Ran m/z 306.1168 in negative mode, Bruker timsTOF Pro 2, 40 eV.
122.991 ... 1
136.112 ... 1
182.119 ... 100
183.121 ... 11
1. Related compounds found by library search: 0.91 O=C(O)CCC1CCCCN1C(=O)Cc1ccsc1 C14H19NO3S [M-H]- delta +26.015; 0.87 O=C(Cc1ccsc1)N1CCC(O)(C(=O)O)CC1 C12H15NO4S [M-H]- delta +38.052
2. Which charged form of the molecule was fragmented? [M-H]-
3. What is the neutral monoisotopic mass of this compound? 307.1242
4. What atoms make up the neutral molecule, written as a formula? C16H21NO3S
5. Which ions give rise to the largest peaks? 182.119 C10H16NO2-
6. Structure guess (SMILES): C(C(=O)N1C(C(=O)O)CCC2CCCCC21)c1ccsc1
